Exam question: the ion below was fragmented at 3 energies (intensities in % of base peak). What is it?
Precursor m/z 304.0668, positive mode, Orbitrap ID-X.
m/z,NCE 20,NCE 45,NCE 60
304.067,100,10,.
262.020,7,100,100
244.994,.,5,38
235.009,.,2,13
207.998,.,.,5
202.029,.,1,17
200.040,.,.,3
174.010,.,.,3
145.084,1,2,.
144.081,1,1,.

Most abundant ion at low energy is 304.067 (C15H15ClN3S+); at high energy it is 262.020 (C12H9ClN3S+).
Question: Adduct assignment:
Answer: [M+H]+
Question: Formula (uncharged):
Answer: C15H14ClN3S
Question: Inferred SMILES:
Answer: CC(C)Nc1ncnc2cc(-c3ccc(Cl)cc3)sc12
